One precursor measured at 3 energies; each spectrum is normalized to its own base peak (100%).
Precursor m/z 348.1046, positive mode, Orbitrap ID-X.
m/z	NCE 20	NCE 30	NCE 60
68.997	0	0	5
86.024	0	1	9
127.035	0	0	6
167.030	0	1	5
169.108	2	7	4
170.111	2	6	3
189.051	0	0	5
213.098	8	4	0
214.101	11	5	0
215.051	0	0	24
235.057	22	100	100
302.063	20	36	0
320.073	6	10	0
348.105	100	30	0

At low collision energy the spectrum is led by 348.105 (C18H16F2NO4+); at high energy, 235.057 (C13H9F2O2+) takes over.
{"adduct": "[M+H]+", "fragments": "302.063 C16H10F2NO3+; 235.057 C13H9F2O2+; 215.051 C13H8FO2+", "formula": "C18H15F2NO4", "class": "Neoflavonoids", "smiles": "CCOC(=O)C1=C(N)Oc2cc(O)ccc2C1c1ccc(F)cc1F"}
